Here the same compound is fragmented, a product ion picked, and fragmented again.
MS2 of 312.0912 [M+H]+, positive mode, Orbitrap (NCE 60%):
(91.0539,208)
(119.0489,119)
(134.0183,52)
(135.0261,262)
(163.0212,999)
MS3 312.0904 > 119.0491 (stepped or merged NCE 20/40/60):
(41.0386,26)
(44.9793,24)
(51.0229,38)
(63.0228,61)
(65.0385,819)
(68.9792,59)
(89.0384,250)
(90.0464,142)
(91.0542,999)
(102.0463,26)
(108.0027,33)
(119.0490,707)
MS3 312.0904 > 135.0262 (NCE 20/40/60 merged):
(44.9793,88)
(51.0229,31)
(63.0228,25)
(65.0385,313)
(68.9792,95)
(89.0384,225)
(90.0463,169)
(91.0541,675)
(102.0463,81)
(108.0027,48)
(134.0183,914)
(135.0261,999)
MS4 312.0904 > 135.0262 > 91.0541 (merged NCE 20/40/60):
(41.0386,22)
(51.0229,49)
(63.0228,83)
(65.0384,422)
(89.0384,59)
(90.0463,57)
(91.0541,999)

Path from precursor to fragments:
C15H14N5OS+ -(C7H7N5O)-> C8H7S+ -(CS)-> C7H7+
Neutral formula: C15H13N5OS
What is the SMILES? Cc1cc(NCc2cc(-c3ccco3)cs2)n2ncnc2n1
